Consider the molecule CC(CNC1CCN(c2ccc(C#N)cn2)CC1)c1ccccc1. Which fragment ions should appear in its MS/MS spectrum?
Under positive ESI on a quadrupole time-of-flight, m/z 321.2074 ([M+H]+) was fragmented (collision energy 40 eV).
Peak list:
large (> 30 %) | 132.056
medium (5–30 %) | 158.072, 91.055, 186.103, 103.030
small (≤ 5 %) | 105.045, 130.040
